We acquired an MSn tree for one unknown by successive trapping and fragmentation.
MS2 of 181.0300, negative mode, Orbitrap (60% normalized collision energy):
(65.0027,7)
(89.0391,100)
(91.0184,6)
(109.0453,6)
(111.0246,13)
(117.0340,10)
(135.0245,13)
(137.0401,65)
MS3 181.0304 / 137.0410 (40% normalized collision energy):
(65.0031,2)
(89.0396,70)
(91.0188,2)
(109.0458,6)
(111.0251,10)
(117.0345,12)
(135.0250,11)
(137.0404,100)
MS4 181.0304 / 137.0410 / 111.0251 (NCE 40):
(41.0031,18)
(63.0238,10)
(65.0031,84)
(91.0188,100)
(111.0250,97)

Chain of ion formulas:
C9H6FO3-, minus CO2 gives C8H6FO-, minus C2H2 gives C6H4FO-
Adduct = [M-H]-
Formula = C9H7FO3
Smiles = O=C(O)C1Cc2cccc(F)c2O1
